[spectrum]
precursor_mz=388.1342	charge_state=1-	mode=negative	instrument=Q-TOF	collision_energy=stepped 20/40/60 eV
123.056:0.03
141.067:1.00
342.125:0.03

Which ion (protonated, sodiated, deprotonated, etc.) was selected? [M+HCOO]-. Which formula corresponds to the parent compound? C18H21N3O2S. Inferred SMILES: Cc1sc(CCNC(=O)CNC(=O)C2CC2)nc1-c1ccccc1.
